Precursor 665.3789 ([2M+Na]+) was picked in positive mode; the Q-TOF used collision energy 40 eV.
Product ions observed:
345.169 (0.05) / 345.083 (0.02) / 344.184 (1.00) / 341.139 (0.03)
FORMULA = C19H23N5
FRAGMENTS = 344.184 C19H23N5Na+
